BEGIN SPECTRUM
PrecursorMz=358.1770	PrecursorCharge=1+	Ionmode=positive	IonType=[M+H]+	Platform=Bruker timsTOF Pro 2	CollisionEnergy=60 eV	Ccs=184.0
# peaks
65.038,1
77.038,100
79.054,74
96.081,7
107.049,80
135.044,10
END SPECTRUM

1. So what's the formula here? C19H23N3O4
2. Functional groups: amide, alcohol, piperidine, furan
3. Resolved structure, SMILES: O=C(c1ccoc1C1CC1)N1CCCC(O)(Cc2nc(C3CC3)no2)C1
4. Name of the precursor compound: 3-[(3-cyclopropyl-1,2,4-oxadiazol-5-yl)methyl]-1-(2-cyclopropylfuran-3-carbonyl)piperidin-3-ol
